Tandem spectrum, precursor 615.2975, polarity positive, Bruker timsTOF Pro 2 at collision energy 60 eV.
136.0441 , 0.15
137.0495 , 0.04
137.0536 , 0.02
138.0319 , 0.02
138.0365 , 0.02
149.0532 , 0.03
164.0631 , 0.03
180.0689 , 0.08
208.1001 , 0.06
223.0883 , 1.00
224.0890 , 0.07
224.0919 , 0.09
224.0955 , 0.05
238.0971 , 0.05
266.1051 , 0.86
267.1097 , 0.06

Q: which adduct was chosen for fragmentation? [2M+H]+
Suggest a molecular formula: C14H18FN5O2
The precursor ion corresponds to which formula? C28H37F2N10O4+
Number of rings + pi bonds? 8
Q: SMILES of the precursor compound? CCOCC(=O)Nc1ccc(-c2nnnn2C(C)C)c(F)c1
